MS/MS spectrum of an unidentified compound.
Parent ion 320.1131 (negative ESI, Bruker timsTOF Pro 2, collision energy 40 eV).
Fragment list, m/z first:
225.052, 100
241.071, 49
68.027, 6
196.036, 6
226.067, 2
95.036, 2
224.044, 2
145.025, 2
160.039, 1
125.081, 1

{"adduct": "[M-H]-", "neutral_mass": "321.1201", "precursor_ion": "C15H13F3N5-", "fragments": "241.071 C10H8F3N4-; 68.027 C2H2N3-", "formula": "C15H14F3N5", "groups": "secondary amine; benzene ring; trifluoromethyl", "smiles": "FC(F)(F)c1cccc(C(NCc2cc[nH]c2)c2nnc[nH]2)c1", "name": "[(1H-pyrrol-3-yl)methyl][(4H-1,2,4-triazol-3-yl)[3-(trifluoromethyl)phenyl]methyl]amine"}
